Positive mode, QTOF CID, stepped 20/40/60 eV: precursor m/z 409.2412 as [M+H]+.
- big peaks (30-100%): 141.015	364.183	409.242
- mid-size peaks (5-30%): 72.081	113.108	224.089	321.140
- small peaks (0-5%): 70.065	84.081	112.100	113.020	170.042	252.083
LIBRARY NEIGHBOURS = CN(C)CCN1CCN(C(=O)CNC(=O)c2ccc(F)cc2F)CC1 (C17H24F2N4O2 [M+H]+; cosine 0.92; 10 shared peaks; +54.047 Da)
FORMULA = C21H30F2N4O2
PRECURSOR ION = C21H31F2N4O2+
FRAGMENTS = 364.183 C19H24F2N3O2+, 141.015 C7H3F2O+, 72.081 C4H10N+
SMILES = CN(C)CCN1CCN(C(=O)C2CCN(C(=O)c3ccc(F)cc3F)CC2)CC1
NAME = (2-{4-[1-(2,4-difluorobenzoyl)piperidine-4-carbonyl]piperazin-1-yl}ethyl)dimethylamine
